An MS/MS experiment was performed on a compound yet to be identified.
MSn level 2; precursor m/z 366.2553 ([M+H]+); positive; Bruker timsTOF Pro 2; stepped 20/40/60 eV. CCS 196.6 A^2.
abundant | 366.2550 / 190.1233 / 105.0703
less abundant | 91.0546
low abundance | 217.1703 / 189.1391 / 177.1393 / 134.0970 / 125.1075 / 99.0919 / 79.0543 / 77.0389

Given [M+H]+, one obtains M = 366.2553 - 1.0073 = 365.2480 Da.
Note: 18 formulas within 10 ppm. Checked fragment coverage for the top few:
C20H32FN3O2 +0.5 ppm, 100%
C21H36NO2P -0.9 ppm, 95%
C23H31N3O +3.6 ppm, 100%
C20H35N3OS -5.6 ppm, 100%
Candidate C23H31N3O preferred (+3.6 ppm, RDBE 10); candidates such as C20H32FN3O2 achieve the same coverage only with more heteroatom kinds.
Peak-by-peak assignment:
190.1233 C12H16NO+, loss of C11H16N2
134.0970 C9H12N+, loss of C14H20N2O
105.0703 C8H9+, loss of C15H23N3O
99.0919 C5H11N2+, loss of C18H21NO
91.0546 C7H7+, loss of C16H25N3O; benzyl/tropylium
Which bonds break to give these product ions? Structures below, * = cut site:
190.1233 *CCCNC(=O)Cc1ccccc1C
105.0703 *Cc1ccccc1C
This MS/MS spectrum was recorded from Cc1ccccc1CC(=O)NCCCN1CCN(Cc2ccccc2)CC1, which has the formula C23H31N3O.
